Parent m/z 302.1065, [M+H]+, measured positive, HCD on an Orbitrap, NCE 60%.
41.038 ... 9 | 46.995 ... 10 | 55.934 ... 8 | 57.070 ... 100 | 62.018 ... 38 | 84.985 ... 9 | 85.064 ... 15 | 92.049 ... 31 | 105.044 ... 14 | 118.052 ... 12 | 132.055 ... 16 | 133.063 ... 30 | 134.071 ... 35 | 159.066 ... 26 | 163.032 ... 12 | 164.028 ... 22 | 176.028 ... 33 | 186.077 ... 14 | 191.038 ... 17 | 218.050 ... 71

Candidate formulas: C14H15N5OS (-1.7 ppm), C14H21ClNO2P (-2.1 ppm), C8H18Cl2FN7 (+2.5 ppm), C15H21Cl2NO (-2.6 ppm), C13H19NO5S (+2.8 ppm); 16 CHNOPSFCl formulas within 5 ppm. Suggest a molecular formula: C14H15N5OS. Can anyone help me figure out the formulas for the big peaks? 218.050 C9H8N5S+, 92.049 C6H6N+, 85.064 C5H9O+, 57.070 C4H9+, 41.038 C3H5+. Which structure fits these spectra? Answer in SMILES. n1cn2nc(-c3cccc(NC(=O)CC(C)C)c3)sc2n1.
